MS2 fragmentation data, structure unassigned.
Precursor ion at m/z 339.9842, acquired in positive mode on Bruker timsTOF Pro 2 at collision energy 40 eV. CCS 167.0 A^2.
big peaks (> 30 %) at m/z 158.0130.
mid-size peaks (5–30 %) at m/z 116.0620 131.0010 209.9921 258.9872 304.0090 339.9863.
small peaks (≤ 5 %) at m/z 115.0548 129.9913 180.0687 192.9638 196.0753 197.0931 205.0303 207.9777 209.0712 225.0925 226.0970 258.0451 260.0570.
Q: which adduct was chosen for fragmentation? [M+H]+. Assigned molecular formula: C13H11BrClN3O. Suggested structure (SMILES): O=c1[nH]ncc(N2CCc3cc(Br)ccc3C2)c1Cl.
